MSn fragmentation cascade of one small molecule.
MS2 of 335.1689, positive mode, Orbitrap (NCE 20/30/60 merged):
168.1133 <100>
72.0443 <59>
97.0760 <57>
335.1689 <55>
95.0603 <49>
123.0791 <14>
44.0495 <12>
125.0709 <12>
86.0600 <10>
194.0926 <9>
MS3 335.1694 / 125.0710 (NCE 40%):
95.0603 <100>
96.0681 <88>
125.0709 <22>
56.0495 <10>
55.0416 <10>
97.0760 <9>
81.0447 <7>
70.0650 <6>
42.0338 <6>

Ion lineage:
C14H22F3N4O2+, minus C8H13F3N2O gives C6H9N2O+
Selected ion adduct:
[M+H]+
What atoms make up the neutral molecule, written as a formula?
C14H21F3N4O2
Structure, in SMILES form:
C1COC(c2ccnn2C)CN1C(=O)NC(C(C)C)C(F)(F)F
